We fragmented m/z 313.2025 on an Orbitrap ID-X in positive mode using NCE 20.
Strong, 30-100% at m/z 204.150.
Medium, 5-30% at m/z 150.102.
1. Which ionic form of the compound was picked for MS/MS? [M+H]+
2. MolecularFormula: C18H24N4O
3. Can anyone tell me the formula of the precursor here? C18H25N4O+
4. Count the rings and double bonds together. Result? 9
5. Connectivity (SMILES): CCc1cnc(N2CCCC(COc3ccnc(C)c3)C2)nc1
